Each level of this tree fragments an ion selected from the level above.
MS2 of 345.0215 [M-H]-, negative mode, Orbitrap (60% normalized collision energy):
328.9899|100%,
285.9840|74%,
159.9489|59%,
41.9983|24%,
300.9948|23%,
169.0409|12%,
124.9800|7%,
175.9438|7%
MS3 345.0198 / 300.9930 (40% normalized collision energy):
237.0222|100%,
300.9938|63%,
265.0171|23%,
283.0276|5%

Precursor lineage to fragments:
C17H11Cl2N2O2-, minus C2H4O gives C15H7Cl2N2O-
- Neutral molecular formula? C17H12Cl2N2O2
- Which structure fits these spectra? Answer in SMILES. COc1c(Cl)cc(C(=O)Nc2cccc3ncccc23)cc1Cl
